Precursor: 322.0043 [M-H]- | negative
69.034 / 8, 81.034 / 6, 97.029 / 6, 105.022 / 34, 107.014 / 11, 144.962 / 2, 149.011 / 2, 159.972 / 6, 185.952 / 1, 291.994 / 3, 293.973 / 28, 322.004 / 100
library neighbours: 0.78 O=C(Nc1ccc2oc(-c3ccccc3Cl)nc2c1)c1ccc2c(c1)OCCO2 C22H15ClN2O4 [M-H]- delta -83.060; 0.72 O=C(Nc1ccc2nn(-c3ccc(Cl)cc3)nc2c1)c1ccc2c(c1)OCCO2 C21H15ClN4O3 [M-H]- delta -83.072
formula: C15H11Cl2NO3
smiles: O=C(Nc1cc(Cl)cc(Cl)c1)c1ccc2c(c1)OCCO2
instrument: Orbitrap ID-X
collision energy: NCE 20/45/60 merged
